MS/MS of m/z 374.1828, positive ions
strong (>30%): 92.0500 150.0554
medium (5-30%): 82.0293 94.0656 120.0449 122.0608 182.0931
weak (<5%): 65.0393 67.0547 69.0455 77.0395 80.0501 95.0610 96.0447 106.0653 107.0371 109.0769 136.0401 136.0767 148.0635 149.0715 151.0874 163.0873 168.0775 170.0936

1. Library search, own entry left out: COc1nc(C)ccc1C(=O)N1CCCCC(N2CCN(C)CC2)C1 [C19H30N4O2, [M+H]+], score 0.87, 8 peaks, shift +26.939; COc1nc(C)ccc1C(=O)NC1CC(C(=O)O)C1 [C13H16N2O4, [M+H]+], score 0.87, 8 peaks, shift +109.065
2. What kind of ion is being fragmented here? [M+H]+
3. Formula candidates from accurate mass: C10H25ClFN9O3 (+0.6 ppm), C18H23N5O4 (+1.4 ppm), C20H30Cl2FN (+4.3 ppm), C15H29F2NO5S (+5.6 ppm), C15H24F5N3O2 (-9.0 ppm); 65 CHNOPSFCl formulas within 10 ppm
4. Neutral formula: C18H23N5O4
5. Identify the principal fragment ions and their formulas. 150.0554 C8H8NO2+, 122.0608 C7H8NO+, 120.0449 C7H6NO+, 94.0656 C6H8N+, 92.0500 C6H6N+
6. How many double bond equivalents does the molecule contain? 10
7. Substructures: amide, methoxy, pyridine, pyrrolidine, pyrimidine
8. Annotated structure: COc1nc(C)ccc1C(=O)NC1CCN(c2cc(=O)n(C)c(=O)n2C)C1
9. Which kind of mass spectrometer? Bruker timsTOF Pro 2
10. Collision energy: 60 eV
11. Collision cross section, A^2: 193.3
